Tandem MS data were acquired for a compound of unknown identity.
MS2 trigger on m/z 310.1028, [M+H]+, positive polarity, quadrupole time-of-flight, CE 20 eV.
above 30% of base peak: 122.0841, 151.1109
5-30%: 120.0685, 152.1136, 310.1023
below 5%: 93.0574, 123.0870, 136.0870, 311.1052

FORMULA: C14H16FN3O2S
SMILES: CN(C)c1ncccc1N(C)S(=O)(=O)c1ccc(F)cc1
NAME: N-[2-(dimethylamino)pyridin-3-yl]-4-fluoro-N-methylbenzene-1-sulfonamide
